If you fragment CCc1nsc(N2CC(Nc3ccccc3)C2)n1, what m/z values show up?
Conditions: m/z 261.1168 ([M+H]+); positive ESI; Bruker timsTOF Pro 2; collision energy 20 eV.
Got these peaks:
101.017|3, 106.066|33, 113.017|4, 115.033|6, 117.058|6, 118.065|4, 130.044|19, 130.065|3, 132.081|100, 140.028|2, 142.044|22, 147.092|6, 156.059|14, 168.059|27, 189.049|2, 261.117|83
Collision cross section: 164.3
